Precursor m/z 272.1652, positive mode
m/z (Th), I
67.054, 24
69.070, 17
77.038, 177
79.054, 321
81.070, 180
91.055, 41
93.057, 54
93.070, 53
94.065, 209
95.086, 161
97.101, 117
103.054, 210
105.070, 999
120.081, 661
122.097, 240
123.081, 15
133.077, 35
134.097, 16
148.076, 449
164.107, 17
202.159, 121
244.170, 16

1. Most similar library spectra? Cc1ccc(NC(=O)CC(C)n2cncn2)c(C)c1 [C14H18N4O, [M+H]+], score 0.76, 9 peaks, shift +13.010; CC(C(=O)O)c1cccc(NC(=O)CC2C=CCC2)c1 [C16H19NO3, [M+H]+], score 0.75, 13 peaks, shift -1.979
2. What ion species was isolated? [M+H-H2O]+
3. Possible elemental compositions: C14H24FNO4 (-1.6 ppm), C17H23NO3 (+2.4 ppm), C10H20FN7O2 (+7.7 ppm), C14H27NO3S (-9.3 ppm); 11 CHNOPSFCl formulas within 10 ppm
4. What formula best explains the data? C17H23NO3
5. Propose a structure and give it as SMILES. CCc1cccc(NC(=O)CC2(C(=O)O)CCCCC2)c1
6. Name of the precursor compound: 1-{[(3-ethylphenyl)carbamoyl]methyl}cyclohexane-1-carboxylic acid
7. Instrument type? Bruker timsTOF Pro 2
8. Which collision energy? 40 eV
9. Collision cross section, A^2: 170.0
